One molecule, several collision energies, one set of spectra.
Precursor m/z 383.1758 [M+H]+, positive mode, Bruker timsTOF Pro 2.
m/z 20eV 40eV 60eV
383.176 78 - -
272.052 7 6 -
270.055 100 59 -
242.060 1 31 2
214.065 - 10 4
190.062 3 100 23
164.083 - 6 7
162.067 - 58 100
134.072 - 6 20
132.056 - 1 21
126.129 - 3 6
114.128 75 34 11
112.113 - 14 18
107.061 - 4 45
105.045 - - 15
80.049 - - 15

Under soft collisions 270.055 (C10H12N3O4S+) leads; under hard collisions 162.067 (C8H8N3O+) leads.
1. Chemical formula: C17H26N4O4S
2. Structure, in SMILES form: C1(C)CCCC(C)N1C(=O)Cn1cnc2c(c1=O)CCN(S(C)(=O)=O)C2
